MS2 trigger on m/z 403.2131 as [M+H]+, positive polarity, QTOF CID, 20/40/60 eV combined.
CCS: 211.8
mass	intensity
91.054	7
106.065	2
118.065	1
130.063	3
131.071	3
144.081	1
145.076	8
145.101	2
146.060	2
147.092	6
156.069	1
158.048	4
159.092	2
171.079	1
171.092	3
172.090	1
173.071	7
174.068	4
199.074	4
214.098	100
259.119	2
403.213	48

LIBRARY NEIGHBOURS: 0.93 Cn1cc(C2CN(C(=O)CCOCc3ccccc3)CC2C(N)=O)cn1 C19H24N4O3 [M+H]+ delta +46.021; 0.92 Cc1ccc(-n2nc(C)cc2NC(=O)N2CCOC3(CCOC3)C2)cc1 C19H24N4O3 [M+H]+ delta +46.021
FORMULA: C24H26N4O2
SMILES: Cc1ccc(-n2nc(C)cc2NC(=O)C(=O)NC(c2ccccc2)C2CCC2)cc1
NAME: N'-[cyclobutyl(phenyl)methyl]-N-[3-methyl-1-(4-methylphenyl)-1H-pyrazol-5-yl]ethanediamide
